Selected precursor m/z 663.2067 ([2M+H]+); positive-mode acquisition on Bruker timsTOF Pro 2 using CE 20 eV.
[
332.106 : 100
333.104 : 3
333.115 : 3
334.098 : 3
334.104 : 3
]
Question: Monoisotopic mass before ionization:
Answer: 331.0991
Question: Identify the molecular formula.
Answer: C16H17N3O3S
